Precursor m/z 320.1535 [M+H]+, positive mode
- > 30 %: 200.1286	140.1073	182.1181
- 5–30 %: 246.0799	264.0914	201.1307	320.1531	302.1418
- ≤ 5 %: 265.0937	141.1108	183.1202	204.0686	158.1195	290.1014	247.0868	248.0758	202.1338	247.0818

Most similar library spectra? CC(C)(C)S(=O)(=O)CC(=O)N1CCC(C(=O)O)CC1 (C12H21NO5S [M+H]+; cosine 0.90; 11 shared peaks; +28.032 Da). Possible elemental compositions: C15H27ClNO2P (-1.8 ppm), C16H27Cl2NO (-2.3 ppm), C14H25NO5S (+2.8 ppm), C13H26N3O2PS (-6.6 ppm); 33 CHNOPSFCl formulas within 10 ppm. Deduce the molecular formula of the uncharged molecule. C14H25NO5S. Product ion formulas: 264.0914 C10H18NO5S+, 246.0799 C10H16NO4S+, 200.1286 C10H18NO3+, 182.1181 C10H16NO2+, 140.1073 C8H14NO+. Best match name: 3-{1-[2-(2-methylpropane-2-sulfonyl)acetyl]piperidin-3-yl}propanoic acid. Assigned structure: CC(C)(C)S(=O)(=O)CC(=O)N1CCCC(CCC(=O)O)C1. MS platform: Bruker timsTOF Pro 2. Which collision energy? 20 eV. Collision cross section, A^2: 169.0.
